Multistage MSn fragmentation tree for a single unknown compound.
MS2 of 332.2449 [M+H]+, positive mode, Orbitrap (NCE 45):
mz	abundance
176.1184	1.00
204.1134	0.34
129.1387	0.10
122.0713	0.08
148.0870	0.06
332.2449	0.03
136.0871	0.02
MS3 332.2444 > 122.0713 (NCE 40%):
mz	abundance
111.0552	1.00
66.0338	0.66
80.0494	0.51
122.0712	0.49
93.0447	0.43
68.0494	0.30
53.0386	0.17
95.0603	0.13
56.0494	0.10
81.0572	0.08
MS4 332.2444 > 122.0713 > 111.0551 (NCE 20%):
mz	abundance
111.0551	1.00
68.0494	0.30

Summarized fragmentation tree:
C18H30N5O+ -(C12H22N2O)-> C6H8N3+
{"formula": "C18H29N5O", "name": "4-METHYL-2-[3-(4-PROPYLPIPERAZINE-1-CARBONYL)PIPERIDIN-1-YL]PYRIMIDINE", "smiles": "CCCN1CCN(C(=O)C2CCCN(c3nccc(C)n3)C2)CC1"}
